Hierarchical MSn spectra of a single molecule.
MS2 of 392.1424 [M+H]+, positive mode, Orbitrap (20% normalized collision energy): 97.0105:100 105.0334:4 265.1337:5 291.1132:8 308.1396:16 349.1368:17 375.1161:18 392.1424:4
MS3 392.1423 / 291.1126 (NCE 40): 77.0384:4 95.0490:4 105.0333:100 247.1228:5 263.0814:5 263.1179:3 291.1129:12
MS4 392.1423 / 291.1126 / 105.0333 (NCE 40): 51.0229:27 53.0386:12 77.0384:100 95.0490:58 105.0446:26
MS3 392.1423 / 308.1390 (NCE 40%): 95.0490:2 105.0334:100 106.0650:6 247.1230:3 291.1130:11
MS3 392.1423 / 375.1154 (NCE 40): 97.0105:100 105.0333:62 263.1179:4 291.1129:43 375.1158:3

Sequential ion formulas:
C22H22N3O2S+, minus C4H7NS gives C18H15N2O2+, minus C11H10N2O gives C7H5O+
C22H22N3O2S+, minus C4H4S gives C18H18N3O2+
C22H22N3O2S+, minus H3N gives C22H19N2O2S+
1. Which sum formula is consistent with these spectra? C22H21N3O2S
2. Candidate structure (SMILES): O=C(NCc1cccs1)Nc1ccc2c(c1)N(C(=O)c1ccccc1)CCC2
